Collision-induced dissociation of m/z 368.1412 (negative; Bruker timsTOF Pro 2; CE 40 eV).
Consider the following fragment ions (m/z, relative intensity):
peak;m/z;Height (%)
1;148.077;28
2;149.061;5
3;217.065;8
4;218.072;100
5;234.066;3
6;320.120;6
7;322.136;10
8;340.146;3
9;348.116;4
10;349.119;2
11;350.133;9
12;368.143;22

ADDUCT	[M-H]-
FORMULA	C23H19N3O2
SMILES	Cc1cccc(C(=O)Nc2ccccc2-c2nc3ccccc3nc2O)c1C
